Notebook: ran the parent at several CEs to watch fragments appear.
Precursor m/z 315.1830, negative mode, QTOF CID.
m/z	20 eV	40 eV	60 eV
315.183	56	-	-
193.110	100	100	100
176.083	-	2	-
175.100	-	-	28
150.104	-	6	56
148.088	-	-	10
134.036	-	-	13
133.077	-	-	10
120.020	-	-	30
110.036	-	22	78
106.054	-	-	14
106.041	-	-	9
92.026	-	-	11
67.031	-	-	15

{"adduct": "[M-H]-", "fragments": "193.110 C9H13N4O-, 175.100 C9H11N4-, 150.104 C8H12N3-, 148.088 C8H10N3-, 134.036 C6H4N3O-, 133.077 C8H9N2-, 120.020 C5H2N3O-, 110.036 C4H4N3O-", "formula": "C17H24N4O2", "smiles": "C1CC=C(CC(=O)N2CCCCC2c2[nH]ncc2C(N)=O)CC1"}
